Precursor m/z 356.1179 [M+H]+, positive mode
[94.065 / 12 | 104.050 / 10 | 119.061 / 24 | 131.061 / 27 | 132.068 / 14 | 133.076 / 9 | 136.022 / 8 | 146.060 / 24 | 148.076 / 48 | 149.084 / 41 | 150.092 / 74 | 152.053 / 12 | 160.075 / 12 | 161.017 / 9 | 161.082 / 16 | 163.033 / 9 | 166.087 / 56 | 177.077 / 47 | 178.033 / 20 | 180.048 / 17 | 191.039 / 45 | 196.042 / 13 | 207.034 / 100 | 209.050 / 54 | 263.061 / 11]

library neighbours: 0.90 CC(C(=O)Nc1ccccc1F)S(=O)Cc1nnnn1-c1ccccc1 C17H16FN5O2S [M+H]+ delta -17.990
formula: C17H17N5O2S
fragments: 209.050 C8H9N4OS+, 207.034 C8H7N4OS+, 191.039 C8H7N4S+, 180.048 C9H10NOS+, 178.033 C9H8NOS+, 150.092 C9H12NO+, 148.076 C9H10NO+, 146.060 C9H8NO+
groups: amide; benzene ring
smiles: CC(C(=O)Nc1ccccc1)S(=O)Cc1nnnn1-c1ccccc1
name: N-phenyl-2-[(1-phenyl-1H-1,2,3,4-tetrazol-5-yl)methanesulfinyl]propanamide
instrument: Bruker timsTOF Pro 2
collision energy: 20 eV
ccs: 177.3
